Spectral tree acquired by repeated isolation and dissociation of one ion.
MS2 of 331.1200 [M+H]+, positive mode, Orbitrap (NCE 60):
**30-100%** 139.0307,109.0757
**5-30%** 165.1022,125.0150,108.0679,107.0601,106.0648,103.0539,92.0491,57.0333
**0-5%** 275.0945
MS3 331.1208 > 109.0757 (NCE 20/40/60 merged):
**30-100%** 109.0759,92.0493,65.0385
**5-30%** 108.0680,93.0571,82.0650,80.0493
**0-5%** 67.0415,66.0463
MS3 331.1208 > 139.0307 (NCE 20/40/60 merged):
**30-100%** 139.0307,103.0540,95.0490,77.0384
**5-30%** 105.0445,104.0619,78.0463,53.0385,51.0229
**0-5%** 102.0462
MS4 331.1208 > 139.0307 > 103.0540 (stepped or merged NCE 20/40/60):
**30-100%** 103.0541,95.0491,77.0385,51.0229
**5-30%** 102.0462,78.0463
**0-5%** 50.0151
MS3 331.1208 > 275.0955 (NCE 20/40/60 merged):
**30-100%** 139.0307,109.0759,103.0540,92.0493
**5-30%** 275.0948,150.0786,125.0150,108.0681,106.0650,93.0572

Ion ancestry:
C18H20ClN2O2+ -(C12H11ClO2)-> C6H9N2+
C18H20ClN2O2+ -(C10H12N2O2)-> C8H8Cl+ -(ClH)-> C8H7+
C18H20ClN2O2+ -(C3H4O)-> C15H16ClN2O+
{"formula": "C18H19ClN2O2", "smiles": "Clc1ccccc1CCC(=O)Nc1ccc(NC(=O)CC)cc1"}
